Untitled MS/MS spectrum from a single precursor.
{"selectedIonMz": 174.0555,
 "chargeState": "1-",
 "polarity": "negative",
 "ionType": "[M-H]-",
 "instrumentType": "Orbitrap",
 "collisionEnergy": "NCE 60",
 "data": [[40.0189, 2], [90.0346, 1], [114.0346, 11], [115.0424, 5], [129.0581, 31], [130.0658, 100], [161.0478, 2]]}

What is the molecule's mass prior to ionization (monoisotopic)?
175.0633
What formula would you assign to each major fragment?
130.0658 C9H8N-; 129.0581 C9H7N-; 115.0424 C8H5N-; 114.0346 C8H4N-
Proposed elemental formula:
C10H9NO2
What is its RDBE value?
7
Groups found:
carboxylic acid, benzene ring, indole
Output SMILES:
Cc1cccc2cc(C(=O)O)[nH]c12
Name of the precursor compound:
7-methyl-1H-indole-2-carboxylic acid
